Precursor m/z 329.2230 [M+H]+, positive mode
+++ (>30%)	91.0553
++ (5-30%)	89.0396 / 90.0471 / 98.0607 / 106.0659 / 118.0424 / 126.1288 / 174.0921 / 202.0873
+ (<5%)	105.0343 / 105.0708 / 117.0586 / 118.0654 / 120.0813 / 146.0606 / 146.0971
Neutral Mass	328.2151
Candidate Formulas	C15H31F3N2S (-0.9 ppm), C20H28N2O2 (+2.0 ppm), C17H32ClF3 (+3.8 ppm), C14H30F2N2O4 (-5.0 ppm), C15H26F2N6 (-9.1 ppm); 19 CHNOPSFCl formulas within 10 ppm
Formula	C20H28N2O2
Fragments	202.0873 C12H12NO2+, 174.0921 C11H12NO+, 126.1288 C8H16N+, 91.0553 C7H7+, 89.0396 C7H5+
Smiles	CCC1CCC(C)N(C(=O)c2ccc(CN3CCCC3=O)cc2)C1
Instrument	Bruker timsTOF Pro 2
Collision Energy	60 eV
Ccs	185.8
